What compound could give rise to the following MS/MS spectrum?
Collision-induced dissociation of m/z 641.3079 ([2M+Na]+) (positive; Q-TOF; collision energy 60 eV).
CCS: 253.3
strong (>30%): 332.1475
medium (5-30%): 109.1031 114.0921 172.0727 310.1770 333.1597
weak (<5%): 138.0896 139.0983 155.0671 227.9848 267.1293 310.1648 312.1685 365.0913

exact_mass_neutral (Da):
309.1590
Any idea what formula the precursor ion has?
C34H38N10NaO2+
What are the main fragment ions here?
332.1475 C17H19N5NaO+; 139.0983 C6H11N4+
Note: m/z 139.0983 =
C6H11N4+
Give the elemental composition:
C17H19N5O
Total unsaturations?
11
functional_groups:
tertiary amine; benzene ring
Translate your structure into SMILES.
Cc1ccc(-c2nc(CN3CCn4c(C)nnc4C3)co2)cc1
